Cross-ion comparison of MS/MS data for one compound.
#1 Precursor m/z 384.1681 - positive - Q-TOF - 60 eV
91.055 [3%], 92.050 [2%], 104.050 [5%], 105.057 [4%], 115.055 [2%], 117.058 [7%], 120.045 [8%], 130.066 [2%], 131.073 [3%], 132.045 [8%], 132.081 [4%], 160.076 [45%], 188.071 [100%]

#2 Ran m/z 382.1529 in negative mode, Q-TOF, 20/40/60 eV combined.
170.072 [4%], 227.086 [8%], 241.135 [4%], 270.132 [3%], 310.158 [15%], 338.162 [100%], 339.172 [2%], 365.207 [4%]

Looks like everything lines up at 383.1608 from 384.1681 as [M+H]+, 383.1602 from 382.1529 as [M-H]- neutral.
FORMULA: C19H21N5O4
FRAGMENTS: from the [M-H]- precursor, 338.162 C18H20N5O2-, 241.135 C15H17N2O-
SMILES: O=C(O)c1cn(C2CCCN(C(=O)c3ccc(N4CCCC4=O)cc3)C2)nn1
NAME: 1-{1-[4-(2-oxopyrrolidin-1-yl)benzoyl]piperidin-3-yl}-1H-1,2,3-triazole-4-carboxylic acid
